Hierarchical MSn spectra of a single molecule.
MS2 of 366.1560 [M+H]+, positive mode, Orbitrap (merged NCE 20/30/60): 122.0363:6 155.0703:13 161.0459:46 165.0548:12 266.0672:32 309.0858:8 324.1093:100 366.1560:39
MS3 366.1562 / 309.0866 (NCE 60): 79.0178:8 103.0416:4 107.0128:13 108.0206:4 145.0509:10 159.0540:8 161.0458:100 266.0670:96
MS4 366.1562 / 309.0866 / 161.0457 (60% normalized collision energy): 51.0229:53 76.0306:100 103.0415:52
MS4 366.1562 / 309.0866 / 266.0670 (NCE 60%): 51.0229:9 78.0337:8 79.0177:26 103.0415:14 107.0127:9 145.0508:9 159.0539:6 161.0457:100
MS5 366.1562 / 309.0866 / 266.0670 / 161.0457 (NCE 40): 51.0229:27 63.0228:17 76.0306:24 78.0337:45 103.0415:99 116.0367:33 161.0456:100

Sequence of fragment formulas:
C19H20N5O3+, minus C4H9 gives C15H11N5O3+
Question: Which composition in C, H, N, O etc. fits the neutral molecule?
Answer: C19H19N5O3
Question: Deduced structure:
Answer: COc1cc(OC)cc(-c2nc(-c3ccc4nnn(C(C)C)c4c3)no2)c1
Question: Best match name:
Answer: 6-[5-(3,5-DIMETHOXYPHENYL)-1,2,4-OXADIAZOL-3-YL]-1-(PROPAN-2-YL)-1H-1,2,3-BENZOTRIAZOLE
